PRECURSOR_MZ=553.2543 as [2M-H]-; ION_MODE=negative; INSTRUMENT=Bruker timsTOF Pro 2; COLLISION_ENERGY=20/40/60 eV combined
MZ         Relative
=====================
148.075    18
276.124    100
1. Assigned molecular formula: C15H19NO4
2. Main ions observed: 276.124 C15H18NO4-
3. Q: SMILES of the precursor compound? Cc1cccc(C)c1C(=O)N1CCC(O)(C(=O)O)CC1
